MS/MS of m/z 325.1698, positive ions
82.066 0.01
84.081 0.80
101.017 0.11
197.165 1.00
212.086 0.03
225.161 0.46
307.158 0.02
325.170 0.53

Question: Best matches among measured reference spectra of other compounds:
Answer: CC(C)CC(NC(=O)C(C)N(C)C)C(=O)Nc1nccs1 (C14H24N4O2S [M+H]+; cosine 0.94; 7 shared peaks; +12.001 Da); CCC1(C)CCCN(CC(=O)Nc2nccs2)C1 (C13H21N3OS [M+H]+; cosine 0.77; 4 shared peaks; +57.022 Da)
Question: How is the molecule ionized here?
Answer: [M+H]+
Question: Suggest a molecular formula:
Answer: C15H24N4O2S
Question: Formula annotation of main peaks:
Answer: 225.161 C12H21N2O2+, 197.165 C11H21N2O+, 84.081 C5H10N+
Question: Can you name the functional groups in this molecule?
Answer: amide; tertiary amine; pyrrolidine; thiazole
Question: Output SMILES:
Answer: CC(C)CC(NC(=O)C1CCCN1C)C(=O)Nc1nccs1
Question: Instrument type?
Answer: Bruker timsTOF Pro 2
Question: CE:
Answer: 20 eV
Question: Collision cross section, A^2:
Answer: 183.3
